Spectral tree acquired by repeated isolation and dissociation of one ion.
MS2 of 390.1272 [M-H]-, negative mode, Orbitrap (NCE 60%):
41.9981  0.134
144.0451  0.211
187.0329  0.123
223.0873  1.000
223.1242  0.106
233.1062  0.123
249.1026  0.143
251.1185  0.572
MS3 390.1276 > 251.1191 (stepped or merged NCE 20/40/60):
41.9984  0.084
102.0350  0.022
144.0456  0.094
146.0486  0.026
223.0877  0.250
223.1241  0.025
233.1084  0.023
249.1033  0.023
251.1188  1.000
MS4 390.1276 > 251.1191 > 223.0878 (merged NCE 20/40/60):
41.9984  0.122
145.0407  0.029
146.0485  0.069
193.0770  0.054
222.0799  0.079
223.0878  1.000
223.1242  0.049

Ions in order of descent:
C22H20N3O2S- -(C6H5NOS)-> C16H15N2O- -(C2H4)-> C14H11N2O-
1. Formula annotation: C22H21N3O2S
2. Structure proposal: O=C(NCc1cccs1)Nc1ccc2c(c1)N(C(=O)c1ccccc1)CCC2
